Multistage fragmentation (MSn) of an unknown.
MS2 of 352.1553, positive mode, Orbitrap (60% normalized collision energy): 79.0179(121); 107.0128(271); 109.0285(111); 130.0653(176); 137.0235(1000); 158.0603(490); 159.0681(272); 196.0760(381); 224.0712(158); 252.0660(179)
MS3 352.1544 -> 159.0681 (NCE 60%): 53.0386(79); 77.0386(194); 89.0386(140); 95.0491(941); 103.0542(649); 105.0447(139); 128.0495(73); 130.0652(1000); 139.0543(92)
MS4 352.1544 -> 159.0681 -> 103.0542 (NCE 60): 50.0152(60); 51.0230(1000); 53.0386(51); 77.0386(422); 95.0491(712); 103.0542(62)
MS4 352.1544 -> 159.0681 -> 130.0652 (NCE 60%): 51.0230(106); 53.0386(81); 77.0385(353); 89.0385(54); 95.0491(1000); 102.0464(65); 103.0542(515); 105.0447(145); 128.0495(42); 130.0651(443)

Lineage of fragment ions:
C21H22NO4+ -(C11H13O3)-> C10H9NO+ -(C2H2NO)-> C8H7+
C21H22NO4+ -(C11H13O3)-> C10H9NO+ -(CHO)-> C9H8N+
Question: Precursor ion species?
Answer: [M+H]+
Question: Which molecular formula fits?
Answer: C21H21NO4
Question: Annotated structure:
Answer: CCCCCN1C(=O)C2(COc3cc4c(cc32)OCO4)c2ccccc21
